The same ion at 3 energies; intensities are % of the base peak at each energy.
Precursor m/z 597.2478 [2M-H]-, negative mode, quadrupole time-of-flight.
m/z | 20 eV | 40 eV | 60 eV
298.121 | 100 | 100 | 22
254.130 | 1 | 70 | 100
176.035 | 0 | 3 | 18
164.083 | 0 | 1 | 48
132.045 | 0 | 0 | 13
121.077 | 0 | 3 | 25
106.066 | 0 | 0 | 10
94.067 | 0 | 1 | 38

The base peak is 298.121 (C16H16N3O3-) when the collision energy is low and 254.130 (C15H16N3O-) when it is high.
Annotated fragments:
298.121 C16H16N3O3-, 254.130 C15H16N3O-, 176.035 C9H6NO3-, 164.083 C8H10N3O-, 132.045 C8H6NO-, 121.077 C7H9N2-, 106.066 C7H8N-, 94.067 C6H8N-
Which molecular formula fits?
C16H17N3O3
What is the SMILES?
Cc1ccc(NC(=O)c2c(C3CC3)cnn2C)cc1C(=O)O
